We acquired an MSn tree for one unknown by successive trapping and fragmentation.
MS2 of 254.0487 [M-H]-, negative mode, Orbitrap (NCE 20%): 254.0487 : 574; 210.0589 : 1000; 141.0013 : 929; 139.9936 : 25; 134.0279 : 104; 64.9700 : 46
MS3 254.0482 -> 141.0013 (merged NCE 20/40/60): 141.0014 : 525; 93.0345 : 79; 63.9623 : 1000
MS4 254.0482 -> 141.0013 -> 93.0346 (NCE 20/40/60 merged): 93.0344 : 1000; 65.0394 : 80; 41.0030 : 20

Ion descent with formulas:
C11H12NO4S- -(C5H7NO2)-> C6H5O2S- -(OS)-> C6H5O-
Composition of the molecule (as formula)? C11H13NO4S
Which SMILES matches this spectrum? O=C(O)c1ccc(S(=O)(=O)N2CCCC2)cc1
Identified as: 4-(pyrrolidin-1-ylsulfonyl)benzoic acid
